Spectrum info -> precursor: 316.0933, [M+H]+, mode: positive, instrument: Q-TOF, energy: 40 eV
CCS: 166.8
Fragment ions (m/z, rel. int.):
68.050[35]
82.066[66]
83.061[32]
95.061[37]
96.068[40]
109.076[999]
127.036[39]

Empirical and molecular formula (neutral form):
C13H15F2N3O2S
Structure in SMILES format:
Cn1cc(CCNS(=O)(=O)c2ccccc2C(F)F)cn1
Library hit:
2-(difluoromethyl)-N-[2-(1-methyl-1H-pyrazol-4-yl)ethyl]benzene-1-sulfonamide
